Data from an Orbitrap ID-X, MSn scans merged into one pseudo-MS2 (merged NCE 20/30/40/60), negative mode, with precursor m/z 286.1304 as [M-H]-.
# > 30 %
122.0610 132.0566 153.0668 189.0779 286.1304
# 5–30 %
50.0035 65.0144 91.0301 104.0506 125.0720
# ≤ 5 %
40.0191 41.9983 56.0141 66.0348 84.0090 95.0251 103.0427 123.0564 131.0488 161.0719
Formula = C14H17N5O2
Fragments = 189.0779 C9H9N4O-; 153.0668 C7H9N2O2-; 132.0566 C7H6N3-; 125.0720 C6H9N2O-; 122.0610 C7H8NO-; 65.0144 C3HN2-; 50.0035 C3N-; 40.0191 C2H2N-
Smiles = O=C(CNC(=O)C1CCCN1)Nc1ccc2cn[nH]c2c1
